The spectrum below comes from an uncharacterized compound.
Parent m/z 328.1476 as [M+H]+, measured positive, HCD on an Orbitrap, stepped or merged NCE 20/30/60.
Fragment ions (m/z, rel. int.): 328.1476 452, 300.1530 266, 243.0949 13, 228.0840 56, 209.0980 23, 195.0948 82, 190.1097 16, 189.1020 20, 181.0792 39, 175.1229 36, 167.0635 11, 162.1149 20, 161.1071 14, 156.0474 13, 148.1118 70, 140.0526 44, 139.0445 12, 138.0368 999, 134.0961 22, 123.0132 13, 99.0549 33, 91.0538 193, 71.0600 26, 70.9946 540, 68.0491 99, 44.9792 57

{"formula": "C18H21N3OS", "smiles": "O=C1CN(Cc2csc(C3CC3)n2)CCN1Cc1ccccc1"}
